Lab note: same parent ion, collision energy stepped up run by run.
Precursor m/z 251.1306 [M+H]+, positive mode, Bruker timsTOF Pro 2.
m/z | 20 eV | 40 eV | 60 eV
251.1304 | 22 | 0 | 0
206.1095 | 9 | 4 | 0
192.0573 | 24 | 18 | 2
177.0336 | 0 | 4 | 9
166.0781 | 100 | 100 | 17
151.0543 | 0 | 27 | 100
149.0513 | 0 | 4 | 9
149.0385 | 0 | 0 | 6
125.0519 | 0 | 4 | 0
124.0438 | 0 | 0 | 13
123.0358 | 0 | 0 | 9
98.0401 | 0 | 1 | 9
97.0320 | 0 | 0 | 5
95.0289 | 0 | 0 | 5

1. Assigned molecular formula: C12H15FN4O
2. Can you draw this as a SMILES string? c12cc(F)ccc1n(C)c(NC(=O)C(N)CC)n2
